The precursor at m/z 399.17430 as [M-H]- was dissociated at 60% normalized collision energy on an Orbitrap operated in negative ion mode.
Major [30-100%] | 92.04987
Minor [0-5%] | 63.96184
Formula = C22H28N2O3S
Precursor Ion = C22H27N2O3S-
Fragments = 92.04987 C6H6N-
Smiles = CC(C)(C)c1ccc(CN(C(=O)Nc2ccccc2)C2CCS(=O)(=O)C2)cc1
